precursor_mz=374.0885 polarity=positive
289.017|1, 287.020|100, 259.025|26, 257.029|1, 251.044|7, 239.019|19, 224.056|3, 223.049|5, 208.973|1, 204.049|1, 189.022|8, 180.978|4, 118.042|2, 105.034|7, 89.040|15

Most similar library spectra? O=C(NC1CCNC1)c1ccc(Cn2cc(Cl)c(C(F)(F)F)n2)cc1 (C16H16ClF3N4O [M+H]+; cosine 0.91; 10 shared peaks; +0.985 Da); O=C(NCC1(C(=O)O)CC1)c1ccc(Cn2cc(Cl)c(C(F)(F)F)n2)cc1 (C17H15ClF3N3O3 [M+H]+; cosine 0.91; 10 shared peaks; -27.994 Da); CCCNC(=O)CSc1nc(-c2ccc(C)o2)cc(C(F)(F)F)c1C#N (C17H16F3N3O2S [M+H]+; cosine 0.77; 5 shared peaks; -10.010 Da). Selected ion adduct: [M+H]+. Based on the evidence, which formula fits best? C16H15ClF3N3O2. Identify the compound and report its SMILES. O=C(NC1(CO)CC1)c1ccc(Cn2cc(Cl)c(C(F)(F)F)n2)cc1. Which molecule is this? 4-{[4-chloro-3-(trifluoromethyl)-1H-pyrazol-1-yl]methyl}-N-[1-(hydroxymethyl)cyclopropyl]benzamide. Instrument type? Bruker timsTOF Pro 2. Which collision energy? 40 eV. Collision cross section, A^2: 192.1.
